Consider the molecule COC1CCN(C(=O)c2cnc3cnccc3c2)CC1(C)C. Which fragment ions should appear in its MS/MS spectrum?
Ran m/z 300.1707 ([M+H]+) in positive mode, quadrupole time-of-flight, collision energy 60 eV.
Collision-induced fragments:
WEAK at m/z 77.0394 / 78.0347 / 79.0426 / 144.0684 / 186.0670.
MEDIUM at m/z 103.0421 / 104.0500 / 129.0454 / 157.0767 / 159.0558.
STRONG at m/z 130.0531 / 131.0611.
